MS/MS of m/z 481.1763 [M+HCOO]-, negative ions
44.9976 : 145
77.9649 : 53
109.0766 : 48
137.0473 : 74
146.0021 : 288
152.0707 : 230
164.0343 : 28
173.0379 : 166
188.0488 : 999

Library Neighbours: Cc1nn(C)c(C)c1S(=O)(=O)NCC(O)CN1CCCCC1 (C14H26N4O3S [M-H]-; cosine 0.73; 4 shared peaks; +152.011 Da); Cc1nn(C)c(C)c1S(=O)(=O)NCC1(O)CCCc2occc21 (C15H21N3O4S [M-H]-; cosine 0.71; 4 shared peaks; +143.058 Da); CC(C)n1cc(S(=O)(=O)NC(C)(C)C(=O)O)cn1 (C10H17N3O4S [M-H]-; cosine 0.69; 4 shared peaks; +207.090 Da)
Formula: C20H28N4O5S
Groups: amide, methoxy, sulfonamide, benzene ring, piperidine, imidazole
Smiles: COc1cc(NC(=O)C2CCN(S(=O)(=O)c3cn(C(C)C)cn3)CC2)cc(OC)c1
Name: N-(3,5-DIMETHOXYPHENYL)-1-{[1-(PROPAN-2-YL)-1H-IMIDAZOL-4-YL]SULFONYL}PIPERIDINE-4-CARBOXAMIDE
Instrument: Orbitrap ID-X
Collision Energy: NCE 60%
